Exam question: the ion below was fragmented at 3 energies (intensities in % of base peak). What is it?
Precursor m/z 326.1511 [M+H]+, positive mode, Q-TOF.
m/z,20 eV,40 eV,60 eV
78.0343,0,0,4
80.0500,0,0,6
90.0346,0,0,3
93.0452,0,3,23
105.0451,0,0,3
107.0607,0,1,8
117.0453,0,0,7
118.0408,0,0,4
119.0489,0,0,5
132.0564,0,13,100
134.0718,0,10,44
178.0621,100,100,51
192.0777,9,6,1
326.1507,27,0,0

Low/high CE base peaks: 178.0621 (C8H8N3O2+) / 132.0564 (C7H6N3+).
formula	C18H19N3O3
smiles	COc1ccccc1CC(C)OC(=O)c1cnc2c(c1)ncn2C
name	1-(2-methoxyphenyl)propan-2-yl 3-methyl-3H-imidazo[4,5-b]pyridine-6-carboxylate
